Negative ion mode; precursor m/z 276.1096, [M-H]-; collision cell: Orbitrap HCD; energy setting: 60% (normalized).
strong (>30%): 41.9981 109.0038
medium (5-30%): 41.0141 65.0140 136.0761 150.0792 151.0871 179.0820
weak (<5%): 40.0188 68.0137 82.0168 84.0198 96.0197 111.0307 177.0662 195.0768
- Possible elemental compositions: C9H19ClF3N3O (0.0 ppm), C12H23NO2S2 (-0.5 ppm), C8H19F3N3O2P (+0.6 ppm), C10H17F2N5S (-1.4 ppm), C12H15N5O3 (-2.2 ppm); 9 CHNOPSFCl formulas within 5 ppm
- State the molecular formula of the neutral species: C12H15N5O3
- Proposed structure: O=C(NCc1nc(=O)[nH][nH]1)c1coc(C2CCCC2)n1
- What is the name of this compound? 2-cyclopentyl-N-[(5-oxo-4,5-dihydro-1H-1,2,4-triazol-3-yl)methyl]-1,3-oxazole-4-carboxamide
